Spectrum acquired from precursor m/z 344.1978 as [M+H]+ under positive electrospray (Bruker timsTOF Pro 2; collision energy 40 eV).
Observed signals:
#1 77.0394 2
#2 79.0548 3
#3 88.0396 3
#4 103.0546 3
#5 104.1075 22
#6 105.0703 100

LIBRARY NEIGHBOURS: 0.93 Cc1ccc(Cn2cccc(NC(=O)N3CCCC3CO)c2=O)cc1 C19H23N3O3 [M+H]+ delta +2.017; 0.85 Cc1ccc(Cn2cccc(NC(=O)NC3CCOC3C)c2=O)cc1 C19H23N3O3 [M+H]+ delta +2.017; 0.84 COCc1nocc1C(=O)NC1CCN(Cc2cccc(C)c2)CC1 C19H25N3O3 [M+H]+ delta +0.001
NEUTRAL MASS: 343.1896
FORMULA: C19H25N3O3
PRECURSOR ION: C19H26N3O3+
FRAGMENTS: 105.0703 C8H9+; 104.1075 C5H14NO+; 88.0396 C3H6NO2+
SMILES: Cc1ccc(Cn2cccc(NC(=O)N(CCO)C(C)C)c2=O)cc1
